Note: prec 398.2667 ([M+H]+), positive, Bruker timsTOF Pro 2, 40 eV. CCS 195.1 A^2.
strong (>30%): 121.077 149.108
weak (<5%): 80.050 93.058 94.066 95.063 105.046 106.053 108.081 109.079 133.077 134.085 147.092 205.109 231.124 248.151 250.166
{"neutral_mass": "397.2590", "candidate_formulas": "C21H31N7O (+1.0 ppm), C13H35N9O3S (+2.7 ppm), C26H33F2N (+3.3 ppm), C23H40ClNS (+6.1 ppm), C14H36N7O4P (+7.0 ppm); 36 CHNOPSFCl formulas within 10 ppm", "formula": "C21H31N7O", "precursor_ion": "C21H32N7O+", "smiles": "CNC(=O)c1nc(C)c(C)c(N2CCC(NCc3c(C4CCC4)cnn3C)C2)n1"}
